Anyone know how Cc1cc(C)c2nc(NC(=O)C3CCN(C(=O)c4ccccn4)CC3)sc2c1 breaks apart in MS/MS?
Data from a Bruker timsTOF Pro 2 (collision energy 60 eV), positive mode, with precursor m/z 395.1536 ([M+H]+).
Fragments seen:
SMALL [up to 5%]: m/z 137.042 145.076 146.084 163.033 171.092 189.103
MEDIUM [5 to 30%]: m/z 135.056 152.053 164.041
LARGE [over 30%]: m/z 78.034 106.029 179.064
